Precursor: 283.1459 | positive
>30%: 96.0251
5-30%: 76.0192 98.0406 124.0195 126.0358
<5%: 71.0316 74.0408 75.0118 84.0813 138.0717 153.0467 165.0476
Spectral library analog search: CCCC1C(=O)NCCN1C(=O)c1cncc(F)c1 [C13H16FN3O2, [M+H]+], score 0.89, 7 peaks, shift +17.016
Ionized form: [M+H]+
What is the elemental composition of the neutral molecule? C14H19FN2O3
Peak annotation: 126.0358 C6H5FNO+, 98.0406 C5H5FN+, 96.0251 C5H3FN+
Rings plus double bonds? 6
What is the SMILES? COCC1CN(C(=O)c2cncc(F)c2)CC(C)(C)O1
Which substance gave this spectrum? 4-(5-fluoropyridine-3-carbonyl)-6-(methoxymethyl)-2,2-dimethylmorpholine
Instrument: Bruker timsTOF Pro 2
Which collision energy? 60 eV
Collision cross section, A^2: 169.6
